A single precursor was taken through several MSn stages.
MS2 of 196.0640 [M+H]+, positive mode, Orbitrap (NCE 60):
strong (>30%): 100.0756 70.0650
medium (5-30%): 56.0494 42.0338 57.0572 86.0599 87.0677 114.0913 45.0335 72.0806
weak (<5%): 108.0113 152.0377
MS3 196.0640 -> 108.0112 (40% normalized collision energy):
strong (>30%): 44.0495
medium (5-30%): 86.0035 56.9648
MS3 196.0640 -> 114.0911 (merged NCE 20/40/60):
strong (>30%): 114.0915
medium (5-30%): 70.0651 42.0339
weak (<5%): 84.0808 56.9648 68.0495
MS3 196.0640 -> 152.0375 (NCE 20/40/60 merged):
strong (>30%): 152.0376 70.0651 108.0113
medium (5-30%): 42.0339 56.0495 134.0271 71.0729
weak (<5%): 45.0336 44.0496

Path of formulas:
C6H14NO4S+ -(C4H8O2)-> C2H6NO2S+
C6H14NO4S+ -(H2O3S)-> C6H12NO+
C6H14NO4S+ -(C2H4O)-> C4H10NO3S+
Based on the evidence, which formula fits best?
C6H13NO4S
Give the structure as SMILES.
O=S(=O)(O)CCN1CCOCC1
Q: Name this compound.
MES
